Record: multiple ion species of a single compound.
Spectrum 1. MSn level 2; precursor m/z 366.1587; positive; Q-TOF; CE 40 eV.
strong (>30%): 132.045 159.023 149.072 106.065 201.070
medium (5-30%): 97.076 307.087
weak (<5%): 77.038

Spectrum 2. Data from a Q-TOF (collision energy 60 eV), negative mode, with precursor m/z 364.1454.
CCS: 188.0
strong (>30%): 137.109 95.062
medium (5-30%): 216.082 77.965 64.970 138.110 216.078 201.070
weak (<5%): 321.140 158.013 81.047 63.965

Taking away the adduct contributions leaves 365.1514 from 366.1587 as [M+H]+; 365.1527 from 364.1454 as [M-H]-.
- what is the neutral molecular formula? C16H23N5O3S
- Product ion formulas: from the [M-H]- precursor, 201.070 C8H13N2O2S-, 137.109 C8H13N2-, 95.062 C5H7N2-, 77.965 NO2S-, 64.970 HO2S-
- Report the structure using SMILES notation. Cc1nn(C(C)C)c(C)c1S(=O)(=O)NCc1cccc(NC(N)=O)c1
